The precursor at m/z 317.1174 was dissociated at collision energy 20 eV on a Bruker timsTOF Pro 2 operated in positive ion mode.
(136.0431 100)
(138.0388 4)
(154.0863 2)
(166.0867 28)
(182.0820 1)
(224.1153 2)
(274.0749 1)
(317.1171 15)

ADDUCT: [M+H]+
NEUTRAL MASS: 316.1093
FORMULA: C13H20N2O5S
GROUPS: amide, methoxy, sulfonamide, benzene ring
SMILES: CCS(=O)(=O)N(C)CC(=O)Nc1cc(OC)cc(OC)c1
